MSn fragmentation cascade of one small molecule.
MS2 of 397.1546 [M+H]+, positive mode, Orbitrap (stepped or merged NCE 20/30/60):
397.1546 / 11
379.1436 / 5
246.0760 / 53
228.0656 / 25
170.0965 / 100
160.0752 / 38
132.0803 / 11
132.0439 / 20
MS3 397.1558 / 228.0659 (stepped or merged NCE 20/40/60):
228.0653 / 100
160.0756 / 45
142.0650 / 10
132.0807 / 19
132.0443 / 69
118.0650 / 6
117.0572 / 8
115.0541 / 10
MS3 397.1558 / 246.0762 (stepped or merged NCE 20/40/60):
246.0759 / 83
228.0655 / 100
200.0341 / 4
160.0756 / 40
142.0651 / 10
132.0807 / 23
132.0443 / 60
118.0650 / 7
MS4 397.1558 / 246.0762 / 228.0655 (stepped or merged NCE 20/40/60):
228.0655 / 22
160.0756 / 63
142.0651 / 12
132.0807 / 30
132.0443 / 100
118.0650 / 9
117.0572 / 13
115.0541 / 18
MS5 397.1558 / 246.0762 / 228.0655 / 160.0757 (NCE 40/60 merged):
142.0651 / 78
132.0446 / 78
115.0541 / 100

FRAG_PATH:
C25H21N2O3+, minus C12H11N gives C13H10NO3+
1. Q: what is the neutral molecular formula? C25H20N2O3
2. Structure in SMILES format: O=C(Nc1ccccc1-c1ccccc1)c1c(O)c2cccc3c2n(c1=O)CCC3
